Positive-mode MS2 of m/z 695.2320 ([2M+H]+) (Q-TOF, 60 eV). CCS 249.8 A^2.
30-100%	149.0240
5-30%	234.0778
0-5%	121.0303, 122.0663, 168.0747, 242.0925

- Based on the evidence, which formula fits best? C16H17N3O6
- Can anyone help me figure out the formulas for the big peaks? 149.0240 C8H5O3+
- Record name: 3-{3-[5-(methoxymethyl)-1,2,4-oxadiazol-3-yl]morpholine-4-carbonyl}benzoic acid
- Best-matching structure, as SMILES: COCc1nc(C2COCCN2C(=O)c2cccc(C(=O)O)c2)no1
